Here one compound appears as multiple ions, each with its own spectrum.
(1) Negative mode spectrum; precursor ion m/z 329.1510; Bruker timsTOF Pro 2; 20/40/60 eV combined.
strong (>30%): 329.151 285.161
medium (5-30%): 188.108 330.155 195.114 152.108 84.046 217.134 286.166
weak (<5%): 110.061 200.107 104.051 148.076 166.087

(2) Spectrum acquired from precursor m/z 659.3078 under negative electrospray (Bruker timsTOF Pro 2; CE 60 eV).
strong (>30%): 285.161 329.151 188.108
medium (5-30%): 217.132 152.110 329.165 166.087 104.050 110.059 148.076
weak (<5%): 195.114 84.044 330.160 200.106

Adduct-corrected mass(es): 330.1583 from 329.1510 as [M-H]-; 330.1575 from 659.3078 as [2M-H]-.
Formula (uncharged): C18H22N2O4
Interpreted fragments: from the [M-H]- precursor, 285.161 C17H21N2O2-; 195.114 C10H15N2O2-; 188.108 C12H14NO-; 152.108 C9H14NO-; 84.046 C4H6NO-
Assigned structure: N(Cc1ccc(C(=O)O)cc1)C(=O)C1CCCN(C(=O)C2CC2)C1
